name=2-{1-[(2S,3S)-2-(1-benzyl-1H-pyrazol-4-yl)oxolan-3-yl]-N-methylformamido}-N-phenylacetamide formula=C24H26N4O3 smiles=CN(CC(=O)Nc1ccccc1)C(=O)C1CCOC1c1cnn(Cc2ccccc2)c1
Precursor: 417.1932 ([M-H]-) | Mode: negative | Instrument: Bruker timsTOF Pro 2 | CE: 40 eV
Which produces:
{"x": [387.1813, 294.1255, 203.0704, 176.0824, 163.0877, 92.0512],
 "ab": [2, 4, 6, 3, 100, 23]}
Ion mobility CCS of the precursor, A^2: 200.1
